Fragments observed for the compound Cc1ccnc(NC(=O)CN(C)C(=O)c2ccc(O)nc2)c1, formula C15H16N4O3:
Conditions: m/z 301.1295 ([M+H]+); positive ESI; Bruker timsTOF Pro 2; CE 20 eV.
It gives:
strong (>30%): 122.023 165.067 193.061
medium (5-30%): 109.077 149.072 283.120 301.129
CCS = 258.6
